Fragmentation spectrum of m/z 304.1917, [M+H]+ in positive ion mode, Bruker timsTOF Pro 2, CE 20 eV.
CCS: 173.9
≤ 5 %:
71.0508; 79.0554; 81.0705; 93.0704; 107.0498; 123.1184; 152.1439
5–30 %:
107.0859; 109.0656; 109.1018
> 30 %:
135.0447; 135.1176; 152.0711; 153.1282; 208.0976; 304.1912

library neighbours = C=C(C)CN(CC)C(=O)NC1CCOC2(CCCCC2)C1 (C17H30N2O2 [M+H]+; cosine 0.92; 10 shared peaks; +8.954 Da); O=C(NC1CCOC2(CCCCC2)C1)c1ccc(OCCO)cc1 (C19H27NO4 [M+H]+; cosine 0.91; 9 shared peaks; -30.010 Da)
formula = C18H25NO3
precursor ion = C18H26NO3+
fragments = 153.1282 C10H17O+, 152.0711 C8H10NO2+, 135.0447 C8H7O2+
name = 5-hydroxy-2-methyl-N-{1-oxaspiro[5.5]undecan-4-yl}benzamide
smiles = Cc1ccc(O)cc1C(=O)NC1CCOC2(CCCCC2)C1
